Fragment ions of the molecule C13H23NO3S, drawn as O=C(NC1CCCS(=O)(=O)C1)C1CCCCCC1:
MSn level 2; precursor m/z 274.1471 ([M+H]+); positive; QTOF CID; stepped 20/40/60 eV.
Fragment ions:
97.102, 100 / 125.098, 7 / 150.056, 5 / 150.061, 12 / 152.056, 3 / 274.147, 10
CCS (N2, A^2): 164.7
